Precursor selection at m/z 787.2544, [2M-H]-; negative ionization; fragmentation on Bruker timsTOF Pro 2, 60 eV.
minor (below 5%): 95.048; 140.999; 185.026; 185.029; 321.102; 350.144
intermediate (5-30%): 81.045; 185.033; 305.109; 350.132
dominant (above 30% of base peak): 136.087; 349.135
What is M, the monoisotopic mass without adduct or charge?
394.1311
Provide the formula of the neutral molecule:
C17H22N4O5S
Annotate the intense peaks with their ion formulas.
136.087 C7H10N3-; 81.045 C4H5N2-
Functional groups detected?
carboxylic acid, sulfonamide, benzene ring, piperidine
Best-matching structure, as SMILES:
CCOc1ccc(S(=O)(=O)N2CCCC(c3nncn3C)C2)cc1C(=O)O
